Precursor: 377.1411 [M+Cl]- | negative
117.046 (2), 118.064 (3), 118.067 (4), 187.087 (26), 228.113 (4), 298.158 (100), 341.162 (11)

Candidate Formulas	C15H29ClF2N2S (+2.6 ppm), C17H30Cl2F2 (+7.1 ppm), C18H22N4O3 (+7.3 ppm), C10H26N6O5S (+9.2 ppm), C11H26N4O8 (-9.8 ppm); 48 CHNOPSFCl formulas within 10 ppm
Formula	C18H22N4O3
Fragments	341.162 C18H21N4O3-; 298.158 C17H20N3O2-; 187.087 C11H11N2O-; 118.067 C8H8N-
Groups	amide; urea; benzene ring; piperidine
Smiles	Cc1nc(-c2ccc(NC(=O)C3CCCN(C(N)=O)C3)cc2)oc1C
Instrument	Bruker timsTOF Pro 2
Collision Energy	20/40/60 eV combined
Ccs	200.3
